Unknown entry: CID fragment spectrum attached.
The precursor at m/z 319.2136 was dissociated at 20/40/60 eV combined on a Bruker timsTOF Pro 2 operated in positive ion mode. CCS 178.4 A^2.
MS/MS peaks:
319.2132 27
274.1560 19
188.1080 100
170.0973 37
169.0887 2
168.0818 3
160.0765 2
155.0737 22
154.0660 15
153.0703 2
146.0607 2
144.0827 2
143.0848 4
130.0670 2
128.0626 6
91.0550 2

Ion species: [M+H]+. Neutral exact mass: 318.2056. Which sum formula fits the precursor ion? C17H27N4O2+. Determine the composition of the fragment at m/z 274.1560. C15H20N3O2+. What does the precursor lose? C2H7N (dimethylamine or ethylamine) to 274.1560. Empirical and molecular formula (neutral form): C17H26N4O2. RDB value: 7. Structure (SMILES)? Cc1ccc(N2CCCC2)c(C(=O)NCCNC(=O)N(C)C)c1.
